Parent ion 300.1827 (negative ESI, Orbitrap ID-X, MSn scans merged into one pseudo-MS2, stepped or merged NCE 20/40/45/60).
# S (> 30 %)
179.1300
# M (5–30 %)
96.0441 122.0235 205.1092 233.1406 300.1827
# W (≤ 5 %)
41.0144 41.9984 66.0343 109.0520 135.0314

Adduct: [M-H]-
Formula: C16H23N5O
Smiles: C1CCCC1CCc1nc(NC(=O)C(C)n2cccc2)n[nH]1
